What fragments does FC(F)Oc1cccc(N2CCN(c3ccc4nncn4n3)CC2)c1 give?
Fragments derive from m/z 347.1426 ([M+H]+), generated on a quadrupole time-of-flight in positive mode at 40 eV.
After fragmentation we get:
<mz_array>121.051 347.143 278.110 198.073 227.099 170.041 226.091 172.058 162.078 199.070 186.073 224.118 211.110 225.083 181.074 252.094</mz_array>
<intensity_array>100 41 36 28 22 19 17 14 14 12 12 11 10 9 8 8</intensity_array>
Collision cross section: 181.1
